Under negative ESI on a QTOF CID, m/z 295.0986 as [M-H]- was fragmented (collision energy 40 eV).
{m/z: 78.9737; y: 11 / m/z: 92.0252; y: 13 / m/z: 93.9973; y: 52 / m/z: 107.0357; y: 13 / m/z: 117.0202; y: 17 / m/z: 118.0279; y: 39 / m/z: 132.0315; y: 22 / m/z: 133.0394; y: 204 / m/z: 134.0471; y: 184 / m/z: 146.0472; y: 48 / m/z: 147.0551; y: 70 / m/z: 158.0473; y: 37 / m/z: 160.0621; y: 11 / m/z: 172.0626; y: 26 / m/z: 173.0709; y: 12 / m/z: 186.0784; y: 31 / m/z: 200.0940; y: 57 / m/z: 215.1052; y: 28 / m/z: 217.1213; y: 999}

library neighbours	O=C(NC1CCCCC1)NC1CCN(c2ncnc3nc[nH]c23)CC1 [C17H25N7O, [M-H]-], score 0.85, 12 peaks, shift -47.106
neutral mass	296.1055
candidate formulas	C11H16N6O2S (+1.1 ppm), C9H21N4O3PS (-4.5 ppm), C18H17ClN2 (-7.3 ppm), C11H13FN6O3 (+8.6 ppm); 38 CHNOPSFCl formulas within 10 ppm
formula	C11H16N6O2S
fragments	217.1213 C10H13N6-, 200.0940 C10H10N5-, 146.0472 C6H4N5-, 134.0471 C5H4N5-, 93.9973 CH4NO2S-
diagnostic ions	134.0471 = deprotonated adenine
smiles	CS(=O)(=O)N1CCCC1CNc1ncnc2nc[nH]c12
